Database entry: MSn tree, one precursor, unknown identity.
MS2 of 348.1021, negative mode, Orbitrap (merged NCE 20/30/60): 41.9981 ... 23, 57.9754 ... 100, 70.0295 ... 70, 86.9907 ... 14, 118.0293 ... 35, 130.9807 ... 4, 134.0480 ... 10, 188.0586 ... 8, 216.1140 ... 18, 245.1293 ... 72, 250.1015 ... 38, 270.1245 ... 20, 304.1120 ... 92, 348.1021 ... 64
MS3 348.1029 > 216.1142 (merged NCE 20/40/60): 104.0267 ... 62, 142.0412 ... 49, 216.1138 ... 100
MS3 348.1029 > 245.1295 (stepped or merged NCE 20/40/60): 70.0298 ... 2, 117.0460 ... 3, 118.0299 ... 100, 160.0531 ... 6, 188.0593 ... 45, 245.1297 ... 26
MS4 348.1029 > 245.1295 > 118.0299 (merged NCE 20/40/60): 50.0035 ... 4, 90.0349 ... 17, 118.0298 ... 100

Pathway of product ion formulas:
C16H18N3O4S- -(C4H4O3S)-> C12H14N3O-
Ionization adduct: [M-H]-. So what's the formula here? C16H19N3O4S. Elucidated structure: CCCCOc1ccc(C=NNC2=NC(=O)C(CC(=O)O)S2)cc1.
